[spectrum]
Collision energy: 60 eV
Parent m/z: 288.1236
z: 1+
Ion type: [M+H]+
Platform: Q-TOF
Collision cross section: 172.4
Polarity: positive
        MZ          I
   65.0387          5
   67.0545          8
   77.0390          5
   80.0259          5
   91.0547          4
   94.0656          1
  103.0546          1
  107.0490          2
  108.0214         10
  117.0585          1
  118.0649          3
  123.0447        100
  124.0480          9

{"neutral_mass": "287.1158", "precursor_ion": "C16H18NO4+", "fragments": "123.0447 C7H7O2+, 108.0214 C6H4O2+, 67.0545 C5H7+", "diagnostic_ions": "91.0547 = benzyl/tropylium; 77.0390 = phenyl", "formula": "C16H17NO4", "rdbe": "9", "groups": "carboxylic acid, amide, benzene ring, furan", "smiles": "O=C(O)CCc1ccc(NC(=O)c2ccc(CC)o2)cc1"}
